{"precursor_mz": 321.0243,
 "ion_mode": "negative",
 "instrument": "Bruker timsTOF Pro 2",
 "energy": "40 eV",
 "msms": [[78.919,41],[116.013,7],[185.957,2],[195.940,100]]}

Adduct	[M-H]-
Formula	C14H15BrN2O2
Fragments	195.940 C7H3BrNO-; 116.013 C7H2NO-; 78.919 Br-
Smiles	CC(C(=O)NCc1nc2cc(Br)ccc2o1)C1CC1
